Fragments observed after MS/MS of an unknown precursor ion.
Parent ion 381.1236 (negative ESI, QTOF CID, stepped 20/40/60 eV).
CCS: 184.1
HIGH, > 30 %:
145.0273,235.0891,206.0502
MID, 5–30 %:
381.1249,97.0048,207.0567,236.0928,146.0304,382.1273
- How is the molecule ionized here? [M-H]-
- Which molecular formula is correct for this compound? C19H18F4N2O2
- Canonical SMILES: CCN(CC(=O)NCc1ccc(F)cc1)C(=O)c1ccccc1C(F)(F)F
- Name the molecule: 2-{N-ethyl-1-[2-(trifluoromethyl)phenyl]formamido}-N-[(4-fluorophenyl)methyl]acetamide
